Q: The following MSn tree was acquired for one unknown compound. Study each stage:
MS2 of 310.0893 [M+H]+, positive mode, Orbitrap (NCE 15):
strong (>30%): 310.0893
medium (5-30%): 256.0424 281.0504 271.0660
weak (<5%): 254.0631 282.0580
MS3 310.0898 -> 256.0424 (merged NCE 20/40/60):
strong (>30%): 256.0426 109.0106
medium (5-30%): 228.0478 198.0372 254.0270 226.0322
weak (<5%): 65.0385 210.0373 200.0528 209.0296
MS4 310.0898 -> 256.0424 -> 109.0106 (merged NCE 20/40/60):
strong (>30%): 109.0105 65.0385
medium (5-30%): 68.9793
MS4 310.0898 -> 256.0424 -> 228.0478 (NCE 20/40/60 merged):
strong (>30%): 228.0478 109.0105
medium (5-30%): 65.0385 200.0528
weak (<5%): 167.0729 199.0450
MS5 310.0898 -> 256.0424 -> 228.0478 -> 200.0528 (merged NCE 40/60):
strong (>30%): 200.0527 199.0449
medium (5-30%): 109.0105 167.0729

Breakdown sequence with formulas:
C18H16NO2S+ -(C4H6)-> C14H10NO2S+ -(CO)-> C13H10NOS+ -(CO)-> C12H10NS+
Q: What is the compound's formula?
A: C18H15NO2S
Q: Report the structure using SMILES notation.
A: c12ccccc1nc(-c1ccc(OCC#C)c(OCC)c1)s2
